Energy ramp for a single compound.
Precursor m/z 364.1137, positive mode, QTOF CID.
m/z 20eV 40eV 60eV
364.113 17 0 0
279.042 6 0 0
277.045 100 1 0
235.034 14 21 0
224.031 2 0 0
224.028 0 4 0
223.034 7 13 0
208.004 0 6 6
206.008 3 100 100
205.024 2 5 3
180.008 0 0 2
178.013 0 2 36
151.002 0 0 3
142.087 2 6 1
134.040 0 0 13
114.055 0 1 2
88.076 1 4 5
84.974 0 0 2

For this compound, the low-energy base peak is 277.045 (C13H10FN2O2S+) and the high-energy base peak is 206.008 (C10H5FNOS+).
Ion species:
[M+H]+
Can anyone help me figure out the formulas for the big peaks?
277.045 C13H10FN2O2S+; 235.034 C11H8FN2OS+; 223.034 C10H8FN2OS+; 206.008 C10H5FNOS+; 178.013 C9H5FNS+
Which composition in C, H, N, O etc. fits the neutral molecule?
C17H18FN3O3S
Suggested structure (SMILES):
O=C(NCCC(=O)N1CCOCC1)c1csc(-c2ccccc2F)n1
